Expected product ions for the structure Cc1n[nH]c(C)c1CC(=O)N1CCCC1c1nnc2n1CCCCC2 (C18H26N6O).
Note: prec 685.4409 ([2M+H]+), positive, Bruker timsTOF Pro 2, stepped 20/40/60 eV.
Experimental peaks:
Large, above 30% of base peak: 343.2252 [C18H27N6O+]. Medium, 5-30%: 207.1611 [C11H19N4+], 138.1032 [C7H12N3+].
CCS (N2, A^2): 256.3
